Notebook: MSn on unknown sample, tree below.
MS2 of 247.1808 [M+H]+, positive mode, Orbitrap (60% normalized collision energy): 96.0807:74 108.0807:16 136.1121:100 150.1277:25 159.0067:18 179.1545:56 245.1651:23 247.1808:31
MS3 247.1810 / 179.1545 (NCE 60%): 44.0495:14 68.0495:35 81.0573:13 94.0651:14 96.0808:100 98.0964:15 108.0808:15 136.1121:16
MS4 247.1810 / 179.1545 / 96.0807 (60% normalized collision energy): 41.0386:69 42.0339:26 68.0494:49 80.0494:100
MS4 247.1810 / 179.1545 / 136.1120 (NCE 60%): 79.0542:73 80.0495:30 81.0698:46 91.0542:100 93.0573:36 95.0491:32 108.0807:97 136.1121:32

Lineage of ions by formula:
C15H23N2O+, minus C4H4O gives C11H19N2+, minus C5H9N gives C6H10N+
C15H23N2O+, minus C4H4O gives C11H19N2+, minus C2H5N gives C9H14N+
- Determine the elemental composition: C15H22N2O
- Assigned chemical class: Lupin alkaloids / Matrine alkaloids
- Natural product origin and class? Alkaloids > Lysine alkaloids
- Any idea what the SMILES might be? O=C1C=CCC2C3CCCN4CCCC(CN12)C34
- So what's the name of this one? Sophocarpine
- Dominant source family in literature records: Fabaceae
